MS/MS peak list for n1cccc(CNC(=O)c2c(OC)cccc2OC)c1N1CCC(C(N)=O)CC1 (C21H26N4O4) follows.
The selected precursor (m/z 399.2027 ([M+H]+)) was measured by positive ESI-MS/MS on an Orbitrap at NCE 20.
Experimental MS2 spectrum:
399.2028 340
218.1287 999
206.1286 700
200.1181 39
173.1071 73
165.0544 345
